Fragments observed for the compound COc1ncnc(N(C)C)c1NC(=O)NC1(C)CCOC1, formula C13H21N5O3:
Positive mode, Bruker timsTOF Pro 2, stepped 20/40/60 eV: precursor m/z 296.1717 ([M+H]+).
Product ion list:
96.056 = 2.8 (C4H6N3+)
97.064 = 2.5 (C6H9O+)
125.060 = 14.3
139.062 = 15.1 (C5H7N4O+)
151.053 = 8.8
153.078 = 2.3 (C6H9N4O+)
154.086 = 41.8
169.109 = 100.0 (C7H13N4O+)
180.065 = 8.3
195.088 = 33.1 (C8H11N4O2+)
296.173 = 17.3 (C13H22N5O3+)
